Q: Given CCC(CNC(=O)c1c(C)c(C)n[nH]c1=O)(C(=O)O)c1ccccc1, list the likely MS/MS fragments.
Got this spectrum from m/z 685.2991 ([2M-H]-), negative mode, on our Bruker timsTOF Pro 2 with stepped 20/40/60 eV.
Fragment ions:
BEGIN PEAKS
mz = 123.0576 y = 16.1
mz = 160.0561 y = 8.7
mz = 166.0616 y = 92.6
mz = 342.1449 y = 100.0
END PEAKS
